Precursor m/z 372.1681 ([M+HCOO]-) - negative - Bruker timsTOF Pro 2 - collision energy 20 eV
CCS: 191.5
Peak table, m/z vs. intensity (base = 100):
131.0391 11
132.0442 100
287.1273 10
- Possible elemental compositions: C17H21N5O2 (+1.1 ppm), C13H26FNO7 (+1.7 ppm), C14H27F2NO3S (+5.9 ppm), C17H26FNO2S (+9.4 ppm); 30 CHNOPSFCl formulas within 10 ppm
- Molecular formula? C17H21N5O2
- Top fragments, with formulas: 132.0442 C8H6NO-
- Anyone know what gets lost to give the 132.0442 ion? C10H16N4O3
- Connectivity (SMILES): CC(NC(=O)NCCOc1ccc(CC#N)cc1)c1cnn(C)c1
- Identify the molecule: 1-{2-[4-(cyanomethyl)phenoxy]ethyl}-3-[1-(1-methyl-1H-pyrazol-4-yl)ethyl]urea
